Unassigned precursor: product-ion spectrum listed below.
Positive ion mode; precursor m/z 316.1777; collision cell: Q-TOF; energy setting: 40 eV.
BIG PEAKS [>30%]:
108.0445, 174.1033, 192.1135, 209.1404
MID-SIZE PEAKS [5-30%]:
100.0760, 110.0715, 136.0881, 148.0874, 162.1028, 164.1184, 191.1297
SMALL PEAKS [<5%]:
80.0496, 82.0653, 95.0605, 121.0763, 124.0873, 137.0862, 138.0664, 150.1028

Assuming [M+H]+, subtracting the adduct gives 316.1777 - 1.0073 = 315.1704 Da for the neutral.
Even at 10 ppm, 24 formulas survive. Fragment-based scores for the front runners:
C13H22FN5O3 -0.8 ppm, 100%
C16H21N5O2 +2.9 ppm, 100%
C11H19F2N9 -8.6 ppm, 100%
Candidates C16H21N5O2 and C11H19F2N9 share identical fragment coverage; final call C16H21N5O2 (+2.9 ppm, RDBE 9).
Main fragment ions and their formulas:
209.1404 C10H17N4O+, loss of C6H5NO
192.1135 C10H14N3O+, loss of C6H8N2O
191.1297 C10H15N4+, loss of C6H7NO2
174.1033 C10H12N3+, loss of C6H10N2O2
162.1028 C9H12N3+, loss of C7H10N2O2
148.0874 C8H10N3+, loss of C8H12N2O2
136.0881 C7H10N3+, loss of C9H12N2O2
110.0715 C5H8N3+, loss of C11H14N2O2
108.0445 C6H6NO+, loss of C10H16N4O
Identification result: N-{[(2R,5S)-5-(3-cyclopropyl-1H-1,2,4-triazol-5-yl)oxolan-2-yl]methyl}-4-methyl-1H-pyrrole-3-carboxamide (C16H21N5O2) with SMILES Cc1c[nH]cc1C(=O)NCC1CCC(c2nc(C3CC3)n[nH]2)O1.
